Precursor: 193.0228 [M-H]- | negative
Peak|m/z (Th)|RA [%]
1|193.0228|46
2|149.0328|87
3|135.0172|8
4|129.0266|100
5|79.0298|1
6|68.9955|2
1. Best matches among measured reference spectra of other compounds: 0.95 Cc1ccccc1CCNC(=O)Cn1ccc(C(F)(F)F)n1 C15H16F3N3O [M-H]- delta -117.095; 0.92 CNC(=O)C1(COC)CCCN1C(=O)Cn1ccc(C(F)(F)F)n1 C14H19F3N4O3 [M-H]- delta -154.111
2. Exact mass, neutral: 194.0303
3. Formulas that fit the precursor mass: C11H8ClF (+1.1 ppm), C6H5F3N2O2 (-1.2 ppm), C9H4F2N2O (+4.7 ppm), C8H9ClF2O (-4.8 ppm); 5 CHNOPSFCl formulas within 5 ppm
4. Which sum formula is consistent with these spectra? C6H5F3N2O2
5. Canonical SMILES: c1cn(CC(=O)O)nc1C(F)(F)F
6. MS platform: Orbitrap ID-X
7. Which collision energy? NCE 15
